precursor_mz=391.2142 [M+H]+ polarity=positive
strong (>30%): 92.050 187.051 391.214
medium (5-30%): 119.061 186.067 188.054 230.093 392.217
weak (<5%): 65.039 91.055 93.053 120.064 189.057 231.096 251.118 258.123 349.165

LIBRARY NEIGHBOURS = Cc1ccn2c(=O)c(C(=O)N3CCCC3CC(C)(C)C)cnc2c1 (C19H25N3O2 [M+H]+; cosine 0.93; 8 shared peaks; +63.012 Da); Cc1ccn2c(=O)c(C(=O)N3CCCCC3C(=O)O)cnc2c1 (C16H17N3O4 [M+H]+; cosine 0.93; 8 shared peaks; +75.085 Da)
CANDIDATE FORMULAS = C15H28ClFN8O (+2.7 ppm), C23H26N4O2 (+3.5 ppm), C22H30O6 (+6.9 ppm); 75 CHNOPSFCl formulas within 10 ppm
FORMULA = C23H26N4O2
RDBE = 13
GROUPS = amide; tertiary amine; benzene ring; pyridine; pyrimidine
SMILES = Cc1ccn2c(=O)c(C(=O)N3CCN(Cc4ccccc4)CCC3C)cnc2c1
INSTRUMENT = Bruker timsTOF Pro 2
COLLISION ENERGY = 20/40/60 eV combined
CCS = 194.3
